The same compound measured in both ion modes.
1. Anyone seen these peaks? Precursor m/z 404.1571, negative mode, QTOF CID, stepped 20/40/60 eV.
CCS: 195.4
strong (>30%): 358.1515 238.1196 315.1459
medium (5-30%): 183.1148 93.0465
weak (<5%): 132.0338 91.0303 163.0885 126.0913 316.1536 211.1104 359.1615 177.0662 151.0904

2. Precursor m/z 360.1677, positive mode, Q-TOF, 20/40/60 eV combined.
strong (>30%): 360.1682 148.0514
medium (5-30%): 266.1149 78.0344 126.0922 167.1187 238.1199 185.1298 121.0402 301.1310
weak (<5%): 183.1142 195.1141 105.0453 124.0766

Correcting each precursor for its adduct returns 359.1589 from 404.1571 as [M+HCOO]-; 359.1604 from 360.1677 as [M+H]+.
Anyone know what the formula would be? C17H21N5O4
Note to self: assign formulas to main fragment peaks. from the [M+H]+ precursor, 185.1298 C9H17N2O2+; 167.1187 C9H15N2O+; 148.0514 C7H6N3O+; 126.0922 C7H12NO+; 78.0344 C5H4N+
Structure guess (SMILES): C12(C(=O)NC)CCOCC1CN(C(=O)Cn1nc3ccccn3c1=O)C2
